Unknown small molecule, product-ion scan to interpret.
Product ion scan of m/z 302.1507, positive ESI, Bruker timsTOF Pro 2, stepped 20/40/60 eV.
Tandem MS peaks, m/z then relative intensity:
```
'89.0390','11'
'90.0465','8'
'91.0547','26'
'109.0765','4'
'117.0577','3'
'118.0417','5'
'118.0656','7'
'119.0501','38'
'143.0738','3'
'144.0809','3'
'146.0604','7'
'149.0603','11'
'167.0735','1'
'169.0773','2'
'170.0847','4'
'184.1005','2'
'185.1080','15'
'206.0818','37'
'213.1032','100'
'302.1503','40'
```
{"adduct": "[M+H]+", "formula": "C16H19N3O3", "smiles": "COC(=O)CNC(=O)c1cccc(Cn2nc(C)cc2C)c1"}
